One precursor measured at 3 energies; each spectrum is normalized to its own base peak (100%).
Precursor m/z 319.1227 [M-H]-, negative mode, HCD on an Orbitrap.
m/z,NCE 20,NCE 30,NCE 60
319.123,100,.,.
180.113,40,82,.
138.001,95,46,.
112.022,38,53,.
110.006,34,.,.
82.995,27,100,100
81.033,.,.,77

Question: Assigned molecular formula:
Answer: C15H20N4O2S
Question: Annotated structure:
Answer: O=C(NCc1cccs1)Nc1cnn(CC2CCCCO2)c1
